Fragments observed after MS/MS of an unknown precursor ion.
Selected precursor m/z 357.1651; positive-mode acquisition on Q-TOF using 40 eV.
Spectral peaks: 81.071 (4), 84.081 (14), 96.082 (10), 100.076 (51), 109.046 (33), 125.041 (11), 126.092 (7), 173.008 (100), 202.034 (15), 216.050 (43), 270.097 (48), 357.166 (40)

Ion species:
[M+H]+
Formula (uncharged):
C17H25FN2O3S
Name:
4-{[1-(2-fluoro-3-methylbenzenesulfonyl)piperidin-2-yl]methyl}morpholine
Structure, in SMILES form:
Cc1cccc(S(=O)(=O)N2CCCCC2CN2CCOCC2)c1F
